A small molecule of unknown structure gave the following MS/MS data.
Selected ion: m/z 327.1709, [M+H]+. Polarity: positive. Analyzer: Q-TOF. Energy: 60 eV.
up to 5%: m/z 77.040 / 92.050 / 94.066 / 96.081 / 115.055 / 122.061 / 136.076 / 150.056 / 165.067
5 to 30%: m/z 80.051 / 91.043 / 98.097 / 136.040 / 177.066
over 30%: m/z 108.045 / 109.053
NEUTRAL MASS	326.1630
PRECURSOR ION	C19H23N2O3+
FRAGMENTS	109.053 C6H7NO+; 108.045 C6H6NO+; 91.043 C6H5N+
FORMULA	C19H22N2O3
RDBE	10
GROUPS	amide, phenol, benzene ring, pyridine, piperidine
SMILES	Cc1cc(C(=O)N2CCCC(COc3ccccc3)C2)cc(O)n1
